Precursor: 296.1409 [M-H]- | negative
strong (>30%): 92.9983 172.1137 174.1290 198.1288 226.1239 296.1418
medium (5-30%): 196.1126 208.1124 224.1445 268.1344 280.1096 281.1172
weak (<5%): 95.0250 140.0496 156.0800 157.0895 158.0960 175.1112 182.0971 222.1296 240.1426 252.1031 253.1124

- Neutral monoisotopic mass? 297.1477
- So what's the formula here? C17H19N3O2
- Total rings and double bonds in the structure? 10
- Which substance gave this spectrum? 6-(5-tert-butyl-2,3-dihydro-1H-indole-1-carbonyl)-2,3-dihydropyridazin-3-one
- Molecular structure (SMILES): CC(C)(C)c1ccc2c(c1)CCN2C(=O)c1ccc(=O)[nH]n1
- MS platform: Bruker timsTOF Pro 2
- Which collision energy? 40 eV
- Collision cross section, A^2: 183.3
